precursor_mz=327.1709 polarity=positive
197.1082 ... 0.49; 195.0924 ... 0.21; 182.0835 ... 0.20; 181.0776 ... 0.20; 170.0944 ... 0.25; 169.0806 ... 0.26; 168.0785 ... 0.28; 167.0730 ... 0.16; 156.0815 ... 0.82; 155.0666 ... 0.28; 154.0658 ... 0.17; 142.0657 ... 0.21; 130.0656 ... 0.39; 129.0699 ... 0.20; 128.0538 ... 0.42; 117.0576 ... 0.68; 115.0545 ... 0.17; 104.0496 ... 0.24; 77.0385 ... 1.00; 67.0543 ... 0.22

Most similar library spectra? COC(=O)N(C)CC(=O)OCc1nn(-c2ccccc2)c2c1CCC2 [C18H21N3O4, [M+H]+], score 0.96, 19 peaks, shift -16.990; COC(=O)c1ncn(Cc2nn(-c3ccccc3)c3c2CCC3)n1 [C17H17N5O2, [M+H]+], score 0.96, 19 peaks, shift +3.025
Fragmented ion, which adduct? [M+H]+
Possible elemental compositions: C19H22N2O3 (+1.8 ppm), C17H27O4P (-3.3 ppm), C18H27ClO3 (-3.8 ppm), C10H27N6O2PS (-5.4 ppm); 38 CHNOPSFCl formulas within 10 ppm
What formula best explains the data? C19H22N2O3
Which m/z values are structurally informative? 77.0385 = phenyl
Proposed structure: C1CCCC1(O)C(=O)OCc1nn(-c2ccccc2)c2c1CCC2
Which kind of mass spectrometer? Bruker timsTOF Pro 2
Collision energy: 60 eV
CCS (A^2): 180.9
